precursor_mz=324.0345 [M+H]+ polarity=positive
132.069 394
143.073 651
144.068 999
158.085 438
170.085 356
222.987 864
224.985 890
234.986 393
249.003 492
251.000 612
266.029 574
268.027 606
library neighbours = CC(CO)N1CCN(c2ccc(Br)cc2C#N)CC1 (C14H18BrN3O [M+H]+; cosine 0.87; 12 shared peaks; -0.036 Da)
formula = C13H14BrN3O2
fragments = 266.029 C11H13BrN3+, 249.003 C11H10BrN2+, 234.986 C10H8BrN2+, 222.987 C9H8BrN2+, 158.085 C10H10N2+, 144.068 C9H8N2+, 143.073 C10H9N+, 132.069 C8H8N2+
smiles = N#Cc1cc(Br)ccc1N1CCN(C(=O)CO)CC1
instrument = Bruker timsTOF Pro 2
collision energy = 40 eV
ccs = 161.9
